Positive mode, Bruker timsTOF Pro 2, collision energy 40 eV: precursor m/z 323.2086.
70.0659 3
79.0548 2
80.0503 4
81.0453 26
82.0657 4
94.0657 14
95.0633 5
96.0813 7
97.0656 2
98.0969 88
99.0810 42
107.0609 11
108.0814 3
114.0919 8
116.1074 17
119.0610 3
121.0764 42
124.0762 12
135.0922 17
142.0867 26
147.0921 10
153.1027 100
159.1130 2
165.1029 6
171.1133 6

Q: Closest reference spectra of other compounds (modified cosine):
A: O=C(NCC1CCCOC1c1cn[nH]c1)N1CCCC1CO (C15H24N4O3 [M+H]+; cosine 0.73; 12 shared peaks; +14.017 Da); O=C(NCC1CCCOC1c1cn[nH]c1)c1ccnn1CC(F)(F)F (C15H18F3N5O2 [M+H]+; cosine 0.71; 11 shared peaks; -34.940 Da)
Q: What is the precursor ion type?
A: [M+H]+
Q: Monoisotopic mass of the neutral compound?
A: 322.2005
Q: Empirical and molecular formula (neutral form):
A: C16H26N4O3
Q: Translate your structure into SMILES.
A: CC1C(O)CCCN1C(=O)NCC1CCCOC1c1cn[nH]c1
